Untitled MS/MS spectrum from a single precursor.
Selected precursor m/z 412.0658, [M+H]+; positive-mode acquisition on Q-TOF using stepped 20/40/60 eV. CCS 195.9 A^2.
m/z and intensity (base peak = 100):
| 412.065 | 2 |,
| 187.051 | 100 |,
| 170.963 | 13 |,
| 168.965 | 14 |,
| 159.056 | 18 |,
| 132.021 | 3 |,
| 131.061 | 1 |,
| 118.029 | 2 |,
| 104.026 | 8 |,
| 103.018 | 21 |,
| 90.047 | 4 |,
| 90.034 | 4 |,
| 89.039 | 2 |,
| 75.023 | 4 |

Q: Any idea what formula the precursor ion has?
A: C20H19BrN3O2+
Q: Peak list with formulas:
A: 187.051 C10H7N2O2+; 168.965 C7H6Br+; 159.056 C9H7N2O+; 103.018 C7H3O+; 75.023 C6H3+
Q: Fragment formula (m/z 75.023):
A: C6H3+
Q: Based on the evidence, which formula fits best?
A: C20H18BrN3O2
Q: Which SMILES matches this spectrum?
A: C(=O)(c1ccc(-c2nc(C)no2)cc1)N(Cc1cccc(Br)c1)C1CC1
